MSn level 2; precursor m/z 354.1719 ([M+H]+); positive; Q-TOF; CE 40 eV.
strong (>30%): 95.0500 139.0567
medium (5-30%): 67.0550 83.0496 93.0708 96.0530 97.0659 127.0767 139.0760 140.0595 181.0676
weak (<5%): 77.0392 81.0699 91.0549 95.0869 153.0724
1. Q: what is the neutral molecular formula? C18H24FNO5
2. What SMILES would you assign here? COc1ccc(CCC(=O)NCC(C(=O)O)C2CCOCC2)cc1F
3. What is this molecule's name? 3-[3-(3-fluoro-4-methoxyphenyl)propanamido]-2-(oxan-4-yl)propanoic acid
